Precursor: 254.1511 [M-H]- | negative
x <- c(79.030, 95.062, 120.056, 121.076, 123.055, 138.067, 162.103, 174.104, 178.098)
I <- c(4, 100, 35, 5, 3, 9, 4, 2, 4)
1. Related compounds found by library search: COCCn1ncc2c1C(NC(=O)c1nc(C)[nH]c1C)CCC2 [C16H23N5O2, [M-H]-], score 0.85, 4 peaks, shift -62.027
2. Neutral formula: C12H21N3O3
3. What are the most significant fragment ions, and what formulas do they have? 178.098 C9H12N3O-, 162.103 C9H12N3-, 138.067 C6H8N3O-, 123.055 C6H7N2O-, 120.056 C6H6N3-, 95.062 C5H7N2-, 79.030 C4H3N2-
4. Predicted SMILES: COCC(C)(CCO)NC(=O)c1n[nH]c(C)c1C
5. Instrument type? Bruker timsTOF Pro 2
6. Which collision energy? 40 eV
7. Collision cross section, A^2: 163.9
